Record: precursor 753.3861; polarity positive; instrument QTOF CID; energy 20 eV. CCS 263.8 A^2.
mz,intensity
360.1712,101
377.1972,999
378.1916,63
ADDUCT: [2M+H]+
FORMULA: C22H24N4O2
FRAGMENTS: 377.1972 C22H25N4O2+, 360.1712 C22H22N3O2+
SMILES: NC(=O)c1cn(CC(=O)N2CCCCCC2c2ccncc2)c2ccccc12
